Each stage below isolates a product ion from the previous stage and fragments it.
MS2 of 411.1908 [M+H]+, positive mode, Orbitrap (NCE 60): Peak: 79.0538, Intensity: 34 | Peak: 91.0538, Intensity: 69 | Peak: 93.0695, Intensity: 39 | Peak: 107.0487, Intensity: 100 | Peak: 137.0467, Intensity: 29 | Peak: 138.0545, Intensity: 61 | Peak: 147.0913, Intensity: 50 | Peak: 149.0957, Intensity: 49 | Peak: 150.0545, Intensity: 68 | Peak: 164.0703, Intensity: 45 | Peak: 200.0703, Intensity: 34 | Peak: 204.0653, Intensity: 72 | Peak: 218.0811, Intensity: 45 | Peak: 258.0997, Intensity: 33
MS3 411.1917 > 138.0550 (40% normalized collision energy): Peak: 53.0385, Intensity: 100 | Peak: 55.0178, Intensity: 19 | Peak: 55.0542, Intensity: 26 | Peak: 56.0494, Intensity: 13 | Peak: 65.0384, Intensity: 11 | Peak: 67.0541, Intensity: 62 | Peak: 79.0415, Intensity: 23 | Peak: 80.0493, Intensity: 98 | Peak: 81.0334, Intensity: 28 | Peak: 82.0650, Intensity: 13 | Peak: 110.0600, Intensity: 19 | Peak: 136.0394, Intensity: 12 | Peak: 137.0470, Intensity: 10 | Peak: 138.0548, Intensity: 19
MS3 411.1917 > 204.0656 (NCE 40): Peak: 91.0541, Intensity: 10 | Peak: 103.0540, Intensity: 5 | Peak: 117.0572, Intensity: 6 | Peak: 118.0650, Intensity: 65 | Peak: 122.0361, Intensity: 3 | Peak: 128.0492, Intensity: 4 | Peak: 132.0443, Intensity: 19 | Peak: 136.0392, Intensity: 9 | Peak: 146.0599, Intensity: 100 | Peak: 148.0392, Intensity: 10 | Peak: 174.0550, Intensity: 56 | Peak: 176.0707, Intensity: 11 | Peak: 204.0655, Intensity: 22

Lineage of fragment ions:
C23H27N2O5+ -(C16H19NO3)-> C7H8NO2+
C23H27N2O5+ -(C12H17NO2)-> C11H10NO3+
FORMULA	C23H26N2O5
SMILES	c1(C(C)C)ccc(OCC(=O)NCC2CC(=O)N(c3ccc4c(c3)OCO4)C2)cc1
